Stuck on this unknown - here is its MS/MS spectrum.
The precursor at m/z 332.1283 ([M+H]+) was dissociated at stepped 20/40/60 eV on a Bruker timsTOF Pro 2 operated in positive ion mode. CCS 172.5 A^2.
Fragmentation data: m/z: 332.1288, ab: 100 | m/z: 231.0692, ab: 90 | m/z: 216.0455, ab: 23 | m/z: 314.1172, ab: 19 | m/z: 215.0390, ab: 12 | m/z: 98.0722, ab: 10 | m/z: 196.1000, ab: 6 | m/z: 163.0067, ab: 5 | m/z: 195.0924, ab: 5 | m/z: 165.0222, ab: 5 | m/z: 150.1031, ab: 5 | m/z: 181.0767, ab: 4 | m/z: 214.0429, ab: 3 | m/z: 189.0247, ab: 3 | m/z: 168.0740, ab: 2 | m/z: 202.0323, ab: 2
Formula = C16H18ClN5O
Smiles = C1CCC(O)(Cc2nncn2C)CN1c1cc(Cl)ccc1C#N
